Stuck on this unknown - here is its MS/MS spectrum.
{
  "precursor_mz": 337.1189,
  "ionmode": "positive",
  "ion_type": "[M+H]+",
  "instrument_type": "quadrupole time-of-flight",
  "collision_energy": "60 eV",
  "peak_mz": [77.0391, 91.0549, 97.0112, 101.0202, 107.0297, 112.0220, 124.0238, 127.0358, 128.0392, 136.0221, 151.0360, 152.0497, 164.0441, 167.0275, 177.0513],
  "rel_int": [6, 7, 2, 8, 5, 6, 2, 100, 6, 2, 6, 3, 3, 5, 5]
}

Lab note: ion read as [M+H]+, so M = 337.1189 - 1.0073 = 336.1116 Da.
formula_candidates=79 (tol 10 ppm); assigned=C17H18F2N2OS; error=+2.5 ppm; rdbe=9
Can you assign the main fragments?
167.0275 C7H7N2OS+, loss of C10H12F2
127.0358 C7H5F2+, loss of C10H14N2OS
112.0220 C5H6NS+, loss of C12H13F2NO
107.0297 C7H4F+, loss of C10H15FN2OS
77.0391 C6H5+, loss of C11H14F2N2OS; phenyl
Final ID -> CN(Cc1ccc(F)c(F)c1)C(=O)c1scnc1C1CCCC1 | C17H18F2N2OS
